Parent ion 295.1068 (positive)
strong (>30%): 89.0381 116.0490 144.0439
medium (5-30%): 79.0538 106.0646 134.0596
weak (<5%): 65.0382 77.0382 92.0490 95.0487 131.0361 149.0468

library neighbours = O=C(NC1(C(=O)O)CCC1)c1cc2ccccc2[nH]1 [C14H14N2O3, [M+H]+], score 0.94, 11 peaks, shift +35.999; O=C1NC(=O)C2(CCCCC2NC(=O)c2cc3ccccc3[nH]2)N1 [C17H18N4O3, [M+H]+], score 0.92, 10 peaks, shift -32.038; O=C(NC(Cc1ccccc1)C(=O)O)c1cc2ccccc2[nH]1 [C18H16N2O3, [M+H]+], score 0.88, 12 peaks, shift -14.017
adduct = [M+H]+
neutral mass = 294.1004
formula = C17H14N2O3
smiles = O=C(NC(C(=O)O)c1ccccc1)c1cc2ccccc2[nH]1
instrument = Orbitrap ID-X
collision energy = NCE 60%
